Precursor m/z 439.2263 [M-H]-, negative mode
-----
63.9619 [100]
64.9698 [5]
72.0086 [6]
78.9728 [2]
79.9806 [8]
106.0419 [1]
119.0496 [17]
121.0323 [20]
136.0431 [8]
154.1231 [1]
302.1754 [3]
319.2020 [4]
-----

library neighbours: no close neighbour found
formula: C22H36N2O5S
fragments: 319.2020 C18H27N2O3-, 136.0431 C4H10NO2S-, 121.0323 C4H9O2S-, 119.0496 C8H7O-, 79.9806 H2NO2S-, 72.0086 C2H2NO2-, 64.9698 HO2S-, 63.9619 O2S-
class: Organic acids and derivatives > Carboxylic acids and derivatives > Amino acids, peptides, and analogues
smiles: CCCCS(=O)(=O)NC(Cc1ccc(OCCCCC2CCNCC2)cc1)C(=O)O
name: tirofiban
instrument: Orbitrap ID-X
collision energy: NCE 60%
